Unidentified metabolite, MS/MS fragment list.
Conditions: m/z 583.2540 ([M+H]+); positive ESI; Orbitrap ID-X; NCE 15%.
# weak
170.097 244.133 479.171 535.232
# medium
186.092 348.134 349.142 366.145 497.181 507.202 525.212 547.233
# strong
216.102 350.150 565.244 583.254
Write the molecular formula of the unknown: C33H34N4O6
Structure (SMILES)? COC1C2(O)C(=O)N3C=CC(C)(C)c4[nH]c5ccccc5c4C=C3C(=O)N2C23C(CO)C(C)(C)N2c2ccccc2C13O
Known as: Okaramine D
In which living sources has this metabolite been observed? Penicillium simplicissimum
